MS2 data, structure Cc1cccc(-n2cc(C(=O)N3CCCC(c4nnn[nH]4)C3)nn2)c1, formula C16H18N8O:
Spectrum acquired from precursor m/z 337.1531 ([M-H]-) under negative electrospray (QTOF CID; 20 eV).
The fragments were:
+++, >30%	337.1533 152.0940
++, 5-30%	266.1299 173.0717 185.0720 253.1344 150.0784
+, <5%	309.1473
